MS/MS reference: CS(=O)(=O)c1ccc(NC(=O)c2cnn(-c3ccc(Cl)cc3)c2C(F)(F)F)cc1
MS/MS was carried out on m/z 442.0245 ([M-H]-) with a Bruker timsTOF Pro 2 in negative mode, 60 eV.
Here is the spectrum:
Dominant [30-100%] at m/z 175.007.
Intermediate [5-30%] at m/z 126.012 217.999 245.012 139.031.
Minor [0-5%] at m/z 68.996 65.014 151.006 88.000 155.005.
Ion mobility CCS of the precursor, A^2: 202.9
